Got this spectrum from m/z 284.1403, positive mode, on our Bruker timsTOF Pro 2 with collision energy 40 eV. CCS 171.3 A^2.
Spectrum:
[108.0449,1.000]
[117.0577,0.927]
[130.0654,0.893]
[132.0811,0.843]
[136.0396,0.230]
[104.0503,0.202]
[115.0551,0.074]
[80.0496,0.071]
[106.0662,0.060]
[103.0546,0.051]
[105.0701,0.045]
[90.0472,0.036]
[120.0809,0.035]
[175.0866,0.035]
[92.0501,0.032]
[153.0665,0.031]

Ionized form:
[M+H]+
Which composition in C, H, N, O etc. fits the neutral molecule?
C16H17N3O2
Best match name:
6-hydroxy-4-methyl-N-{[1-(pyridin-4-yl)cyclopropyl]methyl}pyridine-2-carboxamide
Resolved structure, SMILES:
Cc1cc(O)nc(C(=O)NCC2(c3ccncc3)CC2)c1
